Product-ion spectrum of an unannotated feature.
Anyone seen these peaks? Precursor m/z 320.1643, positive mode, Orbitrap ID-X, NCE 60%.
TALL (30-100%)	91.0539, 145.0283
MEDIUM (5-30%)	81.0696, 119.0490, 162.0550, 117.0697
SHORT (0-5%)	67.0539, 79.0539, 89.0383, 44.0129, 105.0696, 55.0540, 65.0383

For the [M+H]+ case the neutral comes to 320.1643 - 1.0073 = 319.1570 Da.
Filtering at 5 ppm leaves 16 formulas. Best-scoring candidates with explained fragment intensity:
C11H19F2N7O2 +0.6 ppm, 76%
C21H21NO2 -0.6 ppm, 100%
C12H23FN5O2P -1.0 ppm, 80%
C13H23ClFN5O -1.5 ppm, 90%
C18H22FNO3 -4.2 ppm, 100%
Result: C21H21NO2 (-0.6 ppm, RDBE 12). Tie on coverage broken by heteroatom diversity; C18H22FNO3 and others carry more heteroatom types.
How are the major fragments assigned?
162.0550 C9H8NO2+, loss of C12H14
145.0283 C9H5O2+, loss of C12H17N
119.0490 C8H7O+, loss of C13H15NO
91.0539 C7H7+, loss of C14H15NO2
81.0696 C6H9+, loss of C15H13NO2
Q: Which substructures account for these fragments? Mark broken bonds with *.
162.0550 *NC(=O)c1cc2ccccc2o1
145.0283 *C(=O)c1cc2ccccc2o1
119.0490 *c1cc2ccccc2o1
81.0696 *CC1(*)CCCC1
The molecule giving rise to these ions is O=C(NCC1(c2ccccc2)CCCC1)c1cc2ccccc2o1 (C21H21NO2).
